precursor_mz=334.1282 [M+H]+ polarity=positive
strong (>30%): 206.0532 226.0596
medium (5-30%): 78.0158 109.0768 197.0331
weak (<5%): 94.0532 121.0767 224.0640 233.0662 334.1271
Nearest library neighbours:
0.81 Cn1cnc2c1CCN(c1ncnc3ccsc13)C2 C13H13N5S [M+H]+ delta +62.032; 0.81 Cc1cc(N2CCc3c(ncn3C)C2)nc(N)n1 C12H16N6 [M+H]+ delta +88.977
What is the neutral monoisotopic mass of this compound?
333.1201
Candidate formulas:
C12H20ClN5O4 (+1.6 ppm), C16H14F3N5 (+2.4 ppm), C15H19ClF3N3 (-3.1 ppm), C12H25ClFNO4S (+9.7 ppm); 58 CHNOPSFCl formulas within 10 ppm
What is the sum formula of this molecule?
C16H14F3N5
Formula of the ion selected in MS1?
C16H15F3N5+
For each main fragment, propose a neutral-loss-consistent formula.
226.0596 C10H7F3N3+; 206.0532 C10H6F2N3+; 109.0768 C6H9N2+
Molecular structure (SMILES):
n1c(C(F)(F)F)nc2ccccc2c1N1CCc2c(ncn2C)C1
Name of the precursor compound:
4-{1-methyl-1H,4H,5H,6H,7H-imidazo[4,5-c]pyridin-5-yl}-2-(trifluoromethyl)quinazoline
Instrument:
Bruker timsTOF Pro 2
CE:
40 eV
Collision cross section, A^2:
170.9
